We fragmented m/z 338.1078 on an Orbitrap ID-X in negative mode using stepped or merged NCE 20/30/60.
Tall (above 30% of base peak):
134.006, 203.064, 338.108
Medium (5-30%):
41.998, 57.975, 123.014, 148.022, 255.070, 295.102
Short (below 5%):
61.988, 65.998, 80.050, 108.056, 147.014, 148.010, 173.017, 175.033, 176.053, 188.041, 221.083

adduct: [M-H]-
neutral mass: 339.1154
candidate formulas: C15H19FN3O3P (+0.8 ppm), C17H17N5OS (-0.9 ppm), C17H23ClNO2P (-1.2 ppm), C11H20Cl2FN7 (+2.8 ppm), C14H18FN5O2S (-4.3 ppm); 31 CHNOPSFCl formulas within 5 ppm
formula: C17H17N5OS
fragments: 203.064 C11H11N2S-; 148.022 C8H6NS-; 134.006 C7H4NS-; 80.050 C5H6N-; 41.998 CNO-
smiles: c1nc(C)ncc1NC(=O)N(Cc1nc2ccccc2s1)C1CC1
